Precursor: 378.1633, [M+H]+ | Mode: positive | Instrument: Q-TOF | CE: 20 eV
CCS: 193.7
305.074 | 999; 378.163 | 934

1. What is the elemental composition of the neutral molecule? C19H21F2N3O3
2. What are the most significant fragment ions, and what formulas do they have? 305.074 C15H11F2N2O3+
3. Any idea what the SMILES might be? CC(C)(C)NC(=O)c1ccccc1NC(=O)c1ccnc(OCC(F)F)c1
